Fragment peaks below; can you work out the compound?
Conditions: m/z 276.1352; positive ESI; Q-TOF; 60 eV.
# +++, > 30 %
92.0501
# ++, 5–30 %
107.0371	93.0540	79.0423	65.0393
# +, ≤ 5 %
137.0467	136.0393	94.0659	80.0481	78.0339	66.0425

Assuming [M+H]+, what neutral mass results? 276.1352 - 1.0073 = 275.1279 Da.
Mass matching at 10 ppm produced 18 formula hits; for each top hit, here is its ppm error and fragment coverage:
C11H18FN3O4 -0.8 ppm, 97%
C14H17N3O3 +3.4 ppm, 99%
C8H18N7O2P +7.1 ppm, 99%
Equal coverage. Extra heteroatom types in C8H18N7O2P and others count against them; C14H17N3O3 stands (+3.4 ppm, RDBE 8).
Candidate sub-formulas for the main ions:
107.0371 C6H5NO+, loss of C8H13N2O2
92.0501 C6H6N+, loss of C8H12N2O3
79.0423 C5H5N+, loss of C9H13N2O3
The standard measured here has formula C14H17N3O3 and structure COc1ccnc(Cn2cnc(C)c(C)c2=O)c1OC.
